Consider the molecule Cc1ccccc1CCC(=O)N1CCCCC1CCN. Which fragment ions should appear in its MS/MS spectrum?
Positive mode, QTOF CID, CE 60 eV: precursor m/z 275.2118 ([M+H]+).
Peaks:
77.0389   20,
79.0546   13,
84.0812   12,
91.0546   24,
93.0704   4,
95.0864   3,
103.0547   17,
105.0705   100,
112.1126   21,
115.0548   4,
117.0706   12,
119.0863   31
